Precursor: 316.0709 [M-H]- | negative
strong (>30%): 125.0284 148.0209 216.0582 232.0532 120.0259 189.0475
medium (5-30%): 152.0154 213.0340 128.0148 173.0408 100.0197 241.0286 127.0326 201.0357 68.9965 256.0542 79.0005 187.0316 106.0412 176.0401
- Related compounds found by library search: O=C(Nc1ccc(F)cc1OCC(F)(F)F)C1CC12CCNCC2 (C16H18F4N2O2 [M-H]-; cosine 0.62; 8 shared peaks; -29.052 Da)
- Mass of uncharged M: 317.0787
- Which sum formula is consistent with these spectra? C13H11F4N3O2
- Which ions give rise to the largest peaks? 216.0582 C11H7FN3O-; 148.0209 C8H3FNO-; 125.0284 C6H4FNO-
- Known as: N-[4-fluoro-2-(2,2,2-trifluoroethoxy)phenyl]-3-methyl-1H-pyrazole-5-carboxamide
- Best-matching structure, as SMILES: n1[nH]c(C(=O)Nc2ccc(F)cc2OCC(F)(F)F)cc1C
- Instrument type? Bruker timsTOF Pro 2
- Collision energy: 40 eV
- CCS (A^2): 163.8
